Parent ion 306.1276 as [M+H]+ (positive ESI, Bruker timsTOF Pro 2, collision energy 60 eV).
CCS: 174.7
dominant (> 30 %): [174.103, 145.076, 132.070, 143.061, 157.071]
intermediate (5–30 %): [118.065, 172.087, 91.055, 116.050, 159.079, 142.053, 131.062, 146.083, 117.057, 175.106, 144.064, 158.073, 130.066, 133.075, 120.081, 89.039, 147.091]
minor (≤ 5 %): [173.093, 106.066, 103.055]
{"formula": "C15H19N3O2S", "smiles": "Cc1cccc2c(N(C)C3CCS(=O)(=O)CC3)ncnc12"}
